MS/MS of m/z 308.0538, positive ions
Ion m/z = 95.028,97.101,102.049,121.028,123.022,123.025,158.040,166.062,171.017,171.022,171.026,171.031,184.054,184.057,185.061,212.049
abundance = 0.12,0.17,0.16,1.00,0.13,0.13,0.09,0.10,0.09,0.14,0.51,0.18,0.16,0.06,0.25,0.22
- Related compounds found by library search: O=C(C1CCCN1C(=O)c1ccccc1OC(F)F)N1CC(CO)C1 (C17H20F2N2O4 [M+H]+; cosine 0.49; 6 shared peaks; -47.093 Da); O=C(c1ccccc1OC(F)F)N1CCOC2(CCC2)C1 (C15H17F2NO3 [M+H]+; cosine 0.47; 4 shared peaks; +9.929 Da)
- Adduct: [M+H-CH3OH]+
- Neutral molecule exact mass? 339.0718
- Possible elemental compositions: C11H10FN7O5 (0.0 ppm), C12H14FN7S2 (-2.6 ppm), C16H12F3NO4 (+2.6 ppm); 92 CHNOPSFCl formulas within 10 ppm
- Elemental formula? C16H12F3NO4
- Anyone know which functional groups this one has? ester, amide, methoxy, benzene ring, aryl fluoride
- Structure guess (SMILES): COC(=O)c1cc(NC(=O)c2ccccc2OC(F)F)ccc1F
- Compound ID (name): methyl 5-[2-(difluoromethoxy)benzamido]-2-fluorobenzoate
- Instrument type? Bruker timsTOF Pro 2
- Energy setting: 40 eV
- CCS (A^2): 161.4
